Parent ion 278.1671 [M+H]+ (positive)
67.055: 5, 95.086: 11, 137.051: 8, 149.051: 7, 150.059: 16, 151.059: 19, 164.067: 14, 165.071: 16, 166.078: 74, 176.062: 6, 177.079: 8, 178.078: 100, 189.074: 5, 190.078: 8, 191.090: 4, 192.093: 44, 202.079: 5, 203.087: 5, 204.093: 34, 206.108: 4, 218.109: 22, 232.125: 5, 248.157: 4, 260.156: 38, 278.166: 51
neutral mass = 277.1590
candidate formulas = C15H20FN3O (+2.8 ppm), C13H25FNO2P (-3.1 ppm), C15H23N3S (-5.2 ppm), C10H23N5O2S (+9.3 ppm); 11 CHNOPSFCl formulas within 10 ppm
formula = C15H20FN3O
fragments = 260.156 C15H19FN3+, 218.109 C12H13FN3+, 204.093 C11H11FN3+, 192.093 C10H11FN3+, 178.078 C9H9FN3+, 166.078 C8H9FN3+, 150.059 C8H7FN2+, 95.086 C7H11+
smiles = C1C(CO)CCCCN1c1nc2c(F)cccc2n1C
instrument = Bruker timsTOF Pro 2
collision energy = 40 eV
ccs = 160.1
